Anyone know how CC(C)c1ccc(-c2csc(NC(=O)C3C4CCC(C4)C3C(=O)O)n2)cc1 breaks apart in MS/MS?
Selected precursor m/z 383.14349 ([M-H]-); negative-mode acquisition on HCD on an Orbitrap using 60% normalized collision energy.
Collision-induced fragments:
(57.97535,25),
(71.99104,50),
(124.01650,6),
(165.05565,12),
(183.09250,3),
(217.08064,100)
